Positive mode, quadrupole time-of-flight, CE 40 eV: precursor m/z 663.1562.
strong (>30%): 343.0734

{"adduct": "[2M+Na]+", "formula": "C15H16N2O4S"}
